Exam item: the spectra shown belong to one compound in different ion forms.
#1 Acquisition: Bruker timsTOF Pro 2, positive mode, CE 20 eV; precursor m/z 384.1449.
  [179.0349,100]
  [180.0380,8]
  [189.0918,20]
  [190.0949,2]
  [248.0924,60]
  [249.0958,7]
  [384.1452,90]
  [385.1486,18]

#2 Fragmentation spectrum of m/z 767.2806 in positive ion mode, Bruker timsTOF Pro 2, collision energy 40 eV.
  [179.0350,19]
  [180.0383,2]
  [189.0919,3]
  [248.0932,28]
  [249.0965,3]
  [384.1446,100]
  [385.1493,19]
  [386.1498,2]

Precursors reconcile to 383.1376 from 384.1449 as [M+H]+, 383.1367 from 767.2806 as [2M+H]+.
Q: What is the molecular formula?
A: C21H21NO6
Q: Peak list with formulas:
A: from the [2M+H]+ precursor, 384.1446 C21H22NO6+, 248.0932 C13H14NO4+, 189.0919 C12H13O2+, 179.0350 C9H7O4+
Q: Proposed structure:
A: O=C(O)COc1cccc(C(=O)N2CCCC2c2cccc3c2OCCO3)c1
